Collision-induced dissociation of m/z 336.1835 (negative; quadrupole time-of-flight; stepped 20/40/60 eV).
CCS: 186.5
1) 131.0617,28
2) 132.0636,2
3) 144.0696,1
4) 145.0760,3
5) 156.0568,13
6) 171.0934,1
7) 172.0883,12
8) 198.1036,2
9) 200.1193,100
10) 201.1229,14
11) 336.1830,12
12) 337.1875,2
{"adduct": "[M-H]-", "formula": "C19H23N5O", "smiles": "Cc1ccc2[nH]c(C3CCCN3C(=O)Cc3c(C)n[nH]c3C)nc2c1", "name": "2-(3,5-dimethyl-1H-pyrazol-4-yl)-1-[2-(5-methyl-1H-1,3-benzodiazol-2-yl)pyrrolidin-1-yl]ethan-1-one"}
